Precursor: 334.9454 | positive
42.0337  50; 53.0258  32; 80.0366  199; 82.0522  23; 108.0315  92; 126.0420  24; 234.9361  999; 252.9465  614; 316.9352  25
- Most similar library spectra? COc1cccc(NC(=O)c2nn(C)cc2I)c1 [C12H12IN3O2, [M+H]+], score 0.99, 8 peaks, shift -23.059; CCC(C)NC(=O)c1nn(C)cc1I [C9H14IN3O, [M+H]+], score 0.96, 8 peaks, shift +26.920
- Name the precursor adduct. [M+H]+
- Based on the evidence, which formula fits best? C8H7IN4OS
- Major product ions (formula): 234.9361 C5H4IN2O+; 108.0315 C5H4N2O+; 80.0366 C4H4N2+
- Annotation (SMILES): Cn1cc(I)c(C(=O)Nc2nccs2)n1
- Instrument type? Orbitrap ID-X
- CE: NCE 60
